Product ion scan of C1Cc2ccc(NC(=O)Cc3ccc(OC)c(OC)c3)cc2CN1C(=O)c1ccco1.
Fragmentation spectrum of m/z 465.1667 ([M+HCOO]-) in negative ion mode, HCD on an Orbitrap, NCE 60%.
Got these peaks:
strong (>30%): 121.029 [C7H5O2-] 136.052 [C8H8O2-]
medium (5-30%): 44.998
weak (<5%): 162.031 [C9H6O3-] 168.042
